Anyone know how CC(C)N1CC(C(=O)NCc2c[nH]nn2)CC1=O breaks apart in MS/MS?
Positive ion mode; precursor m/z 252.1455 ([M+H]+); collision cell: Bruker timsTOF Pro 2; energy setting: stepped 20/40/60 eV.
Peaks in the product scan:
moz = 71.0606; abundance = 0.11
moz = 72.0442; abundance = 0.21; ann = C3H6NO+
moz = 72.0807; abundance = 0.71; ann = C4H10N+
moz = 80.0501; abundance = 0.09; ann = C5H6N+
moz = 82.0397; abundance = 0.17; ann = C3H4N3+
moz = 84.0447; abundance = 0.79; ann = C4H6NO+
moz = 99.0654; abundance = 0.08; ann = C3H7N4+
moz = 99.0698; abundance = 0.14; ann = C5H9NO+
moz = 107.0611; abundance = 0.13; ann = C6H7N2+
moz = 108.0444; abundance = 1.00; ann = C6H6NO+
moz = 111.0554; abundance = 0.14; ann = C5H7N2O+
moz = 112.0408; abundance = 0.09; ann = C5H6NO2+
moz = 125.0712; abundance = 0.12; ann = C6H9N2O+
moz = 135.0555; abundance = 0.10; ann = C7H7N2O+
moz = 136.0396; abundance = 0.29; ann = C7H6NO2+
moz = 153.0675; abundance = 0.35; ann = C7H9N2O2+
moz = 153.1020; abundance = 0.09; ann = C8H13N2O+
moz = 181.0733; abundance = 0.89; ann = C7H9N4O2+
moz = 210.0998; abundance = 0.08; ann = C8H12N5O2+
moz = 252.1463; abundance = 0.50; ann = C11H18N5O2+
